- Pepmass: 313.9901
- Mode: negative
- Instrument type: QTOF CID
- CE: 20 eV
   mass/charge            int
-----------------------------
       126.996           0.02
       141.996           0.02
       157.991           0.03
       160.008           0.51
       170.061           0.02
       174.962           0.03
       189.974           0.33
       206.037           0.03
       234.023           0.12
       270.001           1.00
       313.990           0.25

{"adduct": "[M-H]-", "formula": "C12H10ClNO5S", "smiles": "C(NS(=O)(=O)c1cc(C(=O)O)ccc1Cl)c1ccco1"}
